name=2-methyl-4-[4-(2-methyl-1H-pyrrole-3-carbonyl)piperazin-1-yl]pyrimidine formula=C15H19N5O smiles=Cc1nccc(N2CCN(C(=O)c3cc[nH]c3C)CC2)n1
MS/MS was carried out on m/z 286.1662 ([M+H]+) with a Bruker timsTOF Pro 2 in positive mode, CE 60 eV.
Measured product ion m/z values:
strong (>30%): 108.045 [C6H6NO+]
medium (5-30%): 80.050 [C5H6N+] 95.061 [C5H7N2+] 109.077 [C6H9N2+] 136.087 [C7H10N3+]
weak (<5%): 69.045 94.053 [C5H6N2+] 106.066 110.072 [C5H8N3+] 122.072 [C6H8N3+]
